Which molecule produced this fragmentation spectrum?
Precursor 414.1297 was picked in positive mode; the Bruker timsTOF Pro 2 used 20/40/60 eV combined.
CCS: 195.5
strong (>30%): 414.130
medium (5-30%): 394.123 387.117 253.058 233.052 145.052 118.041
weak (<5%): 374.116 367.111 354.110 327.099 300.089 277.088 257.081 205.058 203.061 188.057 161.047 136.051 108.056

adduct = [M+H]+
formula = C19H14F3N7O
smiles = Cc1ccccc1-n1ncc(C(=O)Nc2ccc(-n3nccn3)nc2)c1C(F)(F)F
